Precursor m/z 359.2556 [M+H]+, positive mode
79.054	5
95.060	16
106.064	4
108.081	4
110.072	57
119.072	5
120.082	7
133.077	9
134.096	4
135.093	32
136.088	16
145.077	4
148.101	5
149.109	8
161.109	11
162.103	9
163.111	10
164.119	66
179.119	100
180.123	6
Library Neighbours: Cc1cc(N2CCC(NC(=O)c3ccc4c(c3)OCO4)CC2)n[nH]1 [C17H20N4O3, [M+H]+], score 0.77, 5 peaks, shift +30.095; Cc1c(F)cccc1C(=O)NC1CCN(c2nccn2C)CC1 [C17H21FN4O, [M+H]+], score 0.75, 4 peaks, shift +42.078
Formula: C19H30N6O
Fragments: 179.119 C10H15N2O+, 164.119 C9H14N3+, 163.111 C11H15O+, 161.109 C10H13N2+, 136.088 C7H10N3+, 135.093 C8H11N2+, 110.072 C5H8N3+, 95.060 C5H7N2+
Smiles: Cc1cc(N2CCC(NCC3CCCOC3c3ccnn3C)CC2)[nH]n1
Instrument: Bruker timsTOF Pro 2
Collision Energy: 40 eV
Ccs: 188.0
